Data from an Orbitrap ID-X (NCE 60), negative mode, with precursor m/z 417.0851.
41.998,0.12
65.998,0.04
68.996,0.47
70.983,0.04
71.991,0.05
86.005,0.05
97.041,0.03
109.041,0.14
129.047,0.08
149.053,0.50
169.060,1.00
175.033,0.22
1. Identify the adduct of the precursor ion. [M+HCOO]-
2. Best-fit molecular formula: C15H15F3N4O2S
3. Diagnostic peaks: 41.998 = cyanate
4. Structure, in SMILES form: CC(NC(=O)Nc1csnc1-c1ccccc1)C(=O)NCC(F)(F)F
5. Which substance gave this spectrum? 2-{[(3-phenyl-1,2-thiazol-4-yl)carbamoyl]amino}-N-(2,2,2-trifluoroethyl)propanamide
